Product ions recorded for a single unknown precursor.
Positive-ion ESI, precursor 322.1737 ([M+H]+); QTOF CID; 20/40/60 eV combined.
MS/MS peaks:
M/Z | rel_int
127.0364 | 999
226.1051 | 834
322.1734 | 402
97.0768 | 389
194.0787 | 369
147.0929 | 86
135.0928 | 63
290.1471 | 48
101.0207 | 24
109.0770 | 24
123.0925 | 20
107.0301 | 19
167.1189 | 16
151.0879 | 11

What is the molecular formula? C17H21F2N3O
Give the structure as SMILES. COC1CC(c2nc(C)c(C)[nH]2)N(Cc2cc(F)ccc2F)C1
